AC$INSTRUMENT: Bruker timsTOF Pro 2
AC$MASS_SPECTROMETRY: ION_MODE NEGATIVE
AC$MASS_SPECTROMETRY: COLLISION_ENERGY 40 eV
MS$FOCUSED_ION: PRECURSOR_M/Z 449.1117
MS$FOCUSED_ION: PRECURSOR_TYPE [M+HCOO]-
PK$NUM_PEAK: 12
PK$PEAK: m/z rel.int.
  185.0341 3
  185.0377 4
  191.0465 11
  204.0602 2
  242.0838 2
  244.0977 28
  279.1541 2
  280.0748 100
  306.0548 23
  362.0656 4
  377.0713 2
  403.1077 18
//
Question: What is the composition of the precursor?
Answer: C21H22ClN2O7-
Question: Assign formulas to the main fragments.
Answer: 403.1077 C20H20ClN2O5-; 306.0548 C15H13ClNO4-; 280.0748 C14H15ClNO3-; 244.0977 C14H14NO3-; 191.0465 C9H7N2O3-
Question: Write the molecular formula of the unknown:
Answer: C20H21ClN2O5
Question: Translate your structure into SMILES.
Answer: O=C(NCc1ccco1)C1CCCN1C(=O)c1cc(Cl)c2c(c1)OCCCO2
